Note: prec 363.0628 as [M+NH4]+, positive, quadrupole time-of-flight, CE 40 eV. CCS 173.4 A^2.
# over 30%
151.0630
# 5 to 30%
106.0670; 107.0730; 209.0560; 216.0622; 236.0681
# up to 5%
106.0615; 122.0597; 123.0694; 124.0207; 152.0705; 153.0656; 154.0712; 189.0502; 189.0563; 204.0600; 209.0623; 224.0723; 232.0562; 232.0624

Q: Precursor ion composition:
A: C14H14F3N2O4S+
Q: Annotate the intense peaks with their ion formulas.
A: 151.0630 C8H9NO2+, 107.0730 C7H9N+
Q: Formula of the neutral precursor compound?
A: C14H10F3NO4S
Q: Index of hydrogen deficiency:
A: 9
Q: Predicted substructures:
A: carboxylic acid; aniline nitrogen; sulfonamide; benzene ring; aryl fluoride
Q: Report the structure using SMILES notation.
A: Fc1cc(F)cc(F)c1S(=O)(=O)Nc1cccc(CC(=O)O)c1
